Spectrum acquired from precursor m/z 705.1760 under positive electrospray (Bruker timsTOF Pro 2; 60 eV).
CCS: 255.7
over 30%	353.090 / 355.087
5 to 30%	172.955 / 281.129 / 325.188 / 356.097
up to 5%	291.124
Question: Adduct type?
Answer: [2M+H]+
Question: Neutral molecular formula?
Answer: C16H18Cl2N4O
Question: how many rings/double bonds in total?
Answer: 9
Question: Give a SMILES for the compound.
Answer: CC(C)Cc1nnc2n1CCN(C(=O)c1ccc(Cl)cc1Cl)C2
